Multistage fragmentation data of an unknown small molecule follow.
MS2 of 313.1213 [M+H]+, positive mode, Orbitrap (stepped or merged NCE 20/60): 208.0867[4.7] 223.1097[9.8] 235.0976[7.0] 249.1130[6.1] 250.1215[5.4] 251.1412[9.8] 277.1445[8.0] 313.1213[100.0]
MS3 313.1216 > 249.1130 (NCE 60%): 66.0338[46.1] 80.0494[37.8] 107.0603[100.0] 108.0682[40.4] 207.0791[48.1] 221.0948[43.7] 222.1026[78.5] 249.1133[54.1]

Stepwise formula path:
C17H18ClN4+ -(C2H5Cl)-> C15H13N4+
1. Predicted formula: C17H17ClN4
2. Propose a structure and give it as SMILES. c12nc(C)cc(N3CCCC3)n1ncc2-c1ccccc1Cl
